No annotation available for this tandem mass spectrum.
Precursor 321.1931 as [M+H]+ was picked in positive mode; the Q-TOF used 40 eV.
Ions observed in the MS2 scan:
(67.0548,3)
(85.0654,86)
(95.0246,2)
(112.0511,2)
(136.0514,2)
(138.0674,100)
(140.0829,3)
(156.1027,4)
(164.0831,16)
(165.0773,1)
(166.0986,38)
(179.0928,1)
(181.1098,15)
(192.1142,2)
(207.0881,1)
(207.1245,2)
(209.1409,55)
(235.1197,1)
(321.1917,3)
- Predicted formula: C16H24N4O3
- Proposed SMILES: CCOc1ccnc(N2CCN(C(=O)C3CCCCO3)CC2)n1
